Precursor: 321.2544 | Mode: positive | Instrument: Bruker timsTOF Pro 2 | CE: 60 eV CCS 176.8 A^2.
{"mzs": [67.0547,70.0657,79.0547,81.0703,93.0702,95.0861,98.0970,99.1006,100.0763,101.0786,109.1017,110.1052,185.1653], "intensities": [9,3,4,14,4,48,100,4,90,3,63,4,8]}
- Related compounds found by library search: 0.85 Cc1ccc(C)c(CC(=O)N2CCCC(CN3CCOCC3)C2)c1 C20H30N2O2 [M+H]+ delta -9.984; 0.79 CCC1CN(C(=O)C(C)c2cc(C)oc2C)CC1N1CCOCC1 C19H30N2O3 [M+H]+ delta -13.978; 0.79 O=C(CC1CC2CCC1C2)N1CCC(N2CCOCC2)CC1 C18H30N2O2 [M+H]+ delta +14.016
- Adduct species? [M+H]+
- Predicted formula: C19H32N2O2
- What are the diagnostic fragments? 100.0763 = methylene-morpholinium
- Structure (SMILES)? O=C(CC1CC2CCC1C2)N1CCCC(CN2CCOCC2)C1
- Chemical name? 2-{bicyclo[2.2.1]heptan-2-yl}-1-{3-[(morpholin-4-yl)methyl]piperidin-1-yl}ethan-1-one
